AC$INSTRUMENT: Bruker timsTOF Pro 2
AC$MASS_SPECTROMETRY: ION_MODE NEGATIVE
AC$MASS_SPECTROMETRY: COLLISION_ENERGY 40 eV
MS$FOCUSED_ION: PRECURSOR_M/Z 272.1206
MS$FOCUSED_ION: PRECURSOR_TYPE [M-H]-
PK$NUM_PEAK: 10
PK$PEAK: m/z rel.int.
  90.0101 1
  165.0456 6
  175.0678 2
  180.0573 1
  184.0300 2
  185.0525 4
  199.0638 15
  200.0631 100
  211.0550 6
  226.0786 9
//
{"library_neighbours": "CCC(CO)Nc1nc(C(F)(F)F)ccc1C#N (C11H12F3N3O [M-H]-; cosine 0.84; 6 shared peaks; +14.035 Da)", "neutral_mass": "273.1277", "formula": "C15H16FN3O", "fragments": "226.0786 C13H9FN3-; 200.0631 C11H7FN3-; 185.0525 C11H6FN2-; 165.0456 C11H5N2-", "smiles": "Cc1cc(F)cc2c(NC(C)CCO)c(C#N)cnc12", "name": "6-fluoro-4-[(4-hydroxybutan-2-yl)amino]-8-methylquinoline-3-carbonitrile"}
